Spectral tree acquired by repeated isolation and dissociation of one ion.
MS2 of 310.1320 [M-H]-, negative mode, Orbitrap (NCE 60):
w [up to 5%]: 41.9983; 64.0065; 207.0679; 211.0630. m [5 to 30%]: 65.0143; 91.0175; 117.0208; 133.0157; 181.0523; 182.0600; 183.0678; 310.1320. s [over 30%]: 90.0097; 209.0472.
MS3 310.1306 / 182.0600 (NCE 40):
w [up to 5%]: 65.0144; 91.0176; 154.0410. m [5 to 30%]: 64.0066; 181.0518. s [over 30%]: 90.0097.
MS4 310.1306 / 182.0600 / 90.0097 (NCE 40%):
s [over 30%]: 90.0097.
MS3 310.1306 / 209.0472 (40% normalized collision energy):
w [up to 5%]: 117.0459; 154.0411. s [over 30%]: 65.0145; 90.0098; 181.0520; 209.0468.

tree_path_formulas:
C16H16N5O2-, minus C5H11NO gives C11H5N4O-
What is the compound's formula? C16H17N5O2. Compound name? N-(4-cyano-2-phenylpyrazol-3-yl)-2-morpholin-4-ylacetamide. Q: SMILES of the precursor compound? N#Cc1cnn(-c2ccccc2)c1NC(=O)CN1CCOCC1.
